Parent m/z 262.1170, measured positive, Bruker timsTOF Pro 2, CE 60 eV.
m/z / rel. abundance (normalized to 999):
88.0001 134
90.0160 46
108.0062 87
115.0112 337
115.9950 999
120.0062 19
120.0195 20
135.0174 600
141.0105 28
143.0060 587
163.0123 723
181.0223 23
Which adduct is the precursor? [M+H]+
Which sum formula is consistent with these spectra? C11H14F3N3O
Can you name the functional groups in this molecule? amide; imidazole; trifluoromethyl
What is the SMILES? CC1(C)CCC1NC(=O)c1nc[nH]c1C(F)(F)F
